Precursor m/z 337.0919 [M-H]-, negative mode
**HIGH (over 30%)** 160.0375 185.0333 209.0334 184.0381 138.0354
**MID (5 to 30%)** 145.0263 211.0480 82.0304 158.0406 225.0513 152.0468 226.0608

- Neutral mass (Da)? 338.0991
- MolecularFormula: C15H13F3N4O2
- Candidate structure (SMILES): O=C1CCC(C(=O)Nc2ccn(-c3cccc(C(F)(F)F)c3)n2)N1
- Instrument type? Bruker timsTOF Pro 2
- Collision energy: 60 eV
- Collision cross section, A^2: 181.1
